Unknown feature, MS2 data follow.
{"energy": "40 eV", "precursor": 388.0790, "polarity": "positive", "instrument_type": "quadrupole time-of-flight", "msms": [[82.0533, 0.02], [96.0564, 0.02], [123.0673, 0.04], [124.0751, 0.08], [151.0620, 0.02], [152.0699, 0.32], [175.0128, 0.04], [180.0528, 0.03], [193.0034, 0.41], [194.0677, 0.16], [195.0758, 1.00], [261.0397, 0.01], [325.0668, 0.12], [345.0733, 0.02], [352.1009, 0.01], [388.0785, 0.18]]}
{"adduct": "[M+H]+", "neutral_mass": "387.0710", "formula": "C15H13ClF3N5O2", "rdbe": "10", "smiles": "N(Cc1ccc(Cl)c(C(F)(F)F)c1)c1nc2c(c(=O)[nH]c(=O)n2C)n1C", "name": "8-({[4-chloro-3-(trifluoromethyl)phenyl]methyl}amino)-3,7-dimethyl-2,3,6,7-tetrahydro-1H-purine-2,6-dione"}
